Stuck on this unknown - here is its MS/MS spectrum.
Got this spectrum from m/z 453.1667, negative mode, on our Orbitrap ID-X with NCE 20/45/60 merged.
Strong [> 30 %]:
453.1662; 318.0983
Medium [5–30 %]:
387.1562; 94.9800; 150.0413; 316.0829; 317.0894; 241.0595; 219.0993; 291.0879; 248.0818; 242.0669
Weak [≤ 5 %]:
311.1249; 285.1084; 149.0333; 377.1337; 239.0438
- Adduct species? [M-H]-
- Proposed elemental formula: C25H22N6O3
- Which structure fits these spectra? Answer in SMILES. CC#CC(=O)N1CCC(n2c(=O)n(-c3ccc(Oc4ccccc4)cc3)c3c(N)ncnc32)C1
- Structure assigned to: Tirabrutinib
